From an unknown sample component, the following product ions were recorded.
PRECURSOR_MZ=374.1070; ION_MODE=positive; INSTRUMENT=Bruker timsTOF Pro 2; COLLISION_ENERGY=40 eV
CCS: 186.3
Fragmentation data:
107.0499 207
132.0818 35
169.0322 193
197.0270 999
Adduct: [M+H]+
Formula: C19H19NO5S
Smiles: Cc1ccc(S(C)(=O)=O)cc1C(=O)N1Cc2ccccc2CC1C(=O)O
Name: 2-(5-methanesulfonyl-2-methylbenzoyl)-1,2,3,4-tetrahydroisoquinoline-3-carboxylic acid
